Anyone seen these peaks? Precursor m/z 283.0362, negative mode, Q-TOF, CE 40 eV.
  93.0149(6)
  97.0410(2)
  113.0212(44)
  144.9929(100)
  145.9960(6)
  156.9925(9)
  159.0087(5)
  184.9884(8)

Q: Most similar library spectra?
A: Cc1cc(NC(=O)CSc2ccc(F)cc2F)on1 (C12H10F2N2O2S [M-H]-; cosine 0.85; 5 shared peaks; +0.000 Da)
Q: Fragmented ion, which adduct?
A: [M-H]-
Q: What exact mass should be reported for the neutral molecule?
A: 284.0431
Q: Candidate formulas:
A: C12H10F2N2O2S (+1.3 ppm), C9H9ClN6O3 (+3.6 ppm), C9H8F4N2O4 (+5.1 ppm), C13H11F2O3P (+7.4 ppm); 52 CHNOPSFCl formulas within 10 ppm
Q: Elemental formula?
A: C12H10F2N2O2S
Q: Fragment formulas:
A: 184.9884 C8H3F2OS-; 159.0087 C7H5F2S-; 156.9925 C7H3F2S-; 144.9929 C6H3F2S-; 113.0212 C6H3F2-; 93.0149 C6H2F-
Q: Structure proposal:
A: Cc1cc(NC(=O)CSc2ccc(F)c(F)c2)on1
Q: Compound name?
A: 2-[(3,4-difluorophenyl)sulfanyl]-N-(3-methyl-1,2-oxazol-5-yl)acetamide
